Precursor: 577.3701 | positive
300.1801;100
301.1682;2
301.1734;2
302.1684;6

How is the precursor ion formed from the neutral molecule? [2M+Na]+. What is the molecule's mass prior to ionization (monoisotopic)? 277.1903. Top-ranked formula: C14H23N5O. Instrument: Bruker timsTOF Pro 2. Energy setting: 40 eV. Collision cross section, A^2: 237.0.
